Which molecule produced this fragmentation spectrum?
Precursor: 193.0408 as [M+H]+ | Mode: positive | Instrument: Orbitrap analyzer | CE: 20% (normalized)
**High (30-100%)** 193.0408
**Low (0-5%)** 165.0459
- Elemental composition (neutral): C9H5FN2O2
- In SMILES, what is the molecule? c1(C(=O)O)ccnc2cc(F)cnc12
